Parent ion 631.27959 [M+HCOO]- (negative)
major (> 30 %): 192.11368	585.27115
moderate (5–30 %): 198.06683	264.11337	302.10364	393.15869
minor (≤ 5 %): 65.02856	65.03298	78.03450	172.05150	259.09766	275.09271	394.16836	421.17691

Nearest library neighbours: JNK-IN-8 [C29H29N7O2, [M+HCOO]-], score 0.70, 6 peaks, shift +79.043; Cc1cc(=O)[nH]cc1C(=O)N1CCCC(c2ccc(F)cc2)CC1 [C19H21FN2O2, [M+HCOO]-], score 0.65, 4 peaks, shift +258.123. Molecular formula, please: C34H34N8O2. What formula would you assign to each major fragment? 585.27115 C34H33N8O2-, 302.10364 C17H12N5O-, 275.09271 C16H11N4O-, 264.11337 C16H14N3O-, 192.11368 C10H14N3O-. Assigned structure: Cc1ccc(NC(=O)c2ccc(CN(CCN(C)C)C(=O)c3cccnc3)cc2)cc1Nc1nccc(-c2cccnc2)n1. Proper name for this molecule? PDGFRalpha kinase inhibitor 1. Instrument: Orbitrap ID-X. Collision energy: merged NCE 20/60.
